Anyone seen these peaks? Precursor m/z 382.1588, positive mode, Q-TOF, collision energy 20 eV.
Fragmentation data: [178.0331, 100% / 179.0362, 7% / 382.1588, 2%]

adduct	[M+H]+
formula	C21H23N3O2S
fragments	178.0331 C9H8NOS+
groups	amide, tertiary amine, benzene ring, piperazine, thiazole
smiles	Cn1c(=O)sc2cc(CN3CCN(C(=O)Cc4ccccc4)CC3)ccc21
